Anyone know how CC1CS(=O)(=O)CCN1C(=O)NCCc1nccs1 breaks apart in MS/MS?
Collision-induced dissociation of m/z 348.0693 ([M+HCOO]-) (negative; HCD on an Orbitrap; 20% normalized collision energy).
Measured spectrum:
41.998 | 7
44.998 | 57
59.025 | 3
63.962 | 3
85.040 | 19
131.017 | 8
148.043 | 100
170.039 | 4
191.049 | 2
196.054 | 13
238.101 | 3
302.063 | 44
